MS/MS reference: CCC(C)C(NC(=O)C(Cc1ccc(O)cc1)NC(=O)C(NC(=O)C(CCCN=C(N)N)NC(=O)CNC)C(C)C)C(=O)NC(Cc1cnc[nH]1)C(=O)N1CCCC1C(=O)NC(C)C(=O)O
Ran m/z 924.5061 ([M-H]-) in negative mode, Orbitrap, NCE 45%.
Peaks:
{"ms2": [[399.2475, 12], [357.2251, 13], [342.2260, 20], [324.2145, 13], [300.2032, 20], [282.1929, 23], [243.1572, 16], [233.1037, 18], [232.1086, 15], [201.1356, 13], [188.1187, 9], [185.0929, 100], [172.1089, 11], [141.1030, 11], [137.0718, 11], [88.0400, 20]]}
